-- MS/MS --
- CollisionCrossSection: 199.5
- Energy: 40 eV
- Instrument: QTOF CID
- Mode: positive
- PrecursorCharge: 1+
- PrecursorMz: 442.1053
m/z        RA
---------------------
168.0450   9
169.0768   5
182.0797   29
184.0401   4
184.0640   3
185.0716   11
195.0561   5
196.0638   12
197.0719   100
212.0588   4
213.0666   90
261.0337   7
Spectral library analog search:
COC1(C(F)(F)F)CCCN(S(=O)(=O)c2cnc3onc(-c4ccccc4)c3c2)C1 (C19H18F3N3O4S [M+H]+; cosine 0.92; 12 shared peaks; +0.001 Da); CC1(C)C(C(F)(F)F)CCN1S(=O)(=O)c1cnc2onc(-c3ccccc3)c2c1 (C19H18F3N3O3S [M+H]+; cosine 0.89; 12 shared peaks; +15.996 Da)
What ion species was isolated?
[M+H]+
Elemental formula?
C19H18F3N3O4S
Which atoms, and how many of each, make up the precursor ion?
C19H19F3N3O4S+
Determine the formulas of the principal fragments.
184.0401 C6H9F3NS+, 182.0797 C7H11F3NO+
Structure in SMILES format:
C(F)(F)(F)C(O)C1CCN(S(=O)(=O)c2cnc3onc(-c4ccccc4)c3c2)CC1
